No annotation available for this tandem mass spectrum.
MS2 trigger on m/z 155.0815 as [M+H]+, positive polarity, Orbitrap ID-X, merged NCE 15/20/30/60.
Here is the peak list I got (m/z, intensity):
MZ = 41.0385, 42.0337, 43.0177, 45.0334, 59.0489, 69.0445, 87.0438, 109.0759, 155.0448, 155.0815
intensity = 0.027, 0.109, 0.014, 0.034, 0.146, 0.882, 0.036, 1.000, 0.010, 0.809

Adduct [M+H]+ -> M = 155.0815 - 1.0073 = 154.0742 Da
One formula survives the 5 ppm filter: C7H10N2O2, 0.0 ppm off, RDBE 4.
Here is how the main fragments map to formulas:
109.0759 C6H9N2+, loss of formic acid (or H2O + CO) (CH2O2)
87.0438 C4H7O2+, loss of C3H4N2
69.0445 C3H5N2+, loss of C4H6O2
59.0489 C3H7O+, loss of C4H4N2O
45.0334 C2H5O+, loss of C5H6N2O
Matched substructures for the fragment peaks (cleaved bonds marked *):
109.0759 *C(C)(C)n1cccn1
87.0438 *C(C)(C)C(=O)O
69.0445 *n1cccn1
Candidate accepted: CC(C)(C(=O)O)n1cccn1, C7H10N2O2.
